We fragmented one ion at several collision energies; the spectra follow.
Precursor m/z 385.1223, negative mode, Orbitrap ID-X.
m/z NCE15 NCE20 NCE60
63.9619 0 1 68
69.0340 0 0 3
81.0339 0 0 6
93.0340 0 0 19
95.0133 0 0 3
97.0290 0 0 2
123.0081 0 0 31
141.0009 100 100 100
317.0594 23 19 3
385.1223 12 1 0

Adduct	[M-H]-
Formula	C20H22N2O4S
Smiles	c1(C(=O)N(C)C)cccc(C(=O)NC2CC(S(=O)(=O)c3ccccc3)C2)c1
